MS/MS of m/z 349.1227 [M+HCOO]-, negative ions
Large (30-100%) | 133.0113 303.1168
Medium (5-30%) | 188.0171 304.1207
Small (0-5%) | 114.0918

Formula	C16H20N2O2S
Fragments	303.1168 C16H19N2O2S-; 188.0171 C10H6NOS-; 133.0113 C8H5S-
Smiles	N(Cc1cc2ccccc2s1)C(=O)N1CCCC(C)(O)C1
Instrument	Bruker timsTOF Pro 2
Collision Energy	20/40/60 eV combined
Ccs	195.3
